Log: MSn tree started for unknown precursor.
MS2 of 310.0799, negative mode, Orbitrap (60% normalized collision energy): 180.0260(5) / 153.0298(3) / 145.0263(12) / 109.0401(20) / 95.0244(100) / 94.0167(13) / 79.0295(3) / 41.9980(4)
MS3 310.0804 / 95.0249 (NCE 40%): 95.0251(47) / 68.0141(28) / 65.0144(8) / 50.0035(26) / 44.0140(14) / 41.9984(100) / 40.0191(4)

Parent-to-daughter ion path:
C14H11F3N3O2-, minus C10H8F3NO gives C4H3N2O-
Determine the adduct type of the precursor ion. [M-H]-
Empirical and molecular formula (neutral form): C14H12F3N3O2
Give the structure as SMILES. COc1ncc(C(=O)NCc2ccc(C(F)(F)F)cc2)cn1
Give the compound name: 2-METHOXY-N-{[4-(TRIFLUOROMETHYL)PHENYL]METHYL}PYRIMIDINE-5-CARBOXAMIDE
